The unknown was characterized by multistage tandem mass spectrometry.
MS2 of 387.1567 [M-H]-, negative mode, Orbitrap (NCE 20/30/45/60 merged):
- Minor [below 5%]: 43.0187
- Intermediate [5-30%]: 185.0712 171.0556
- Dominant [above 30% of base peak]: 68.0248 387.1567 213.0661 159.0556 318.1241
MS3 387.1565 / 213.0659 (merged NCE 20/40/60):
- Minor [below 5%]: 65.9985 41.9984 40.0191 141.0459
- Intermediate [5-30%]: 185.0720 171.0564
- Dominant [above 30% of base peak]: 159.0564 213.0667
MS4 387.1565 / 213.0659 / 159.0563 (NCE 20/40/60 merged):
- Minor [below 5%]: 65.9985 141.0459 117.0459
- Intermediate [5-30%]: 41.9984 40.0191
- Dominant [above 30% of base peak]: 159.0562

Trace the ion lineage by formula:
C21H19N6O2-, minus C9H10N4 gives C12H9N2O2-, minus C3H2O gives C9H7N2O-
Q: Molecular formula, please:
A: C21H20N6O2
Q: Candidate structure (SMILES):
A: O=C(CCCc1nc(=O)c2ccccc2[nH]1)Nc1ccc(Cn2cncn2)cc1
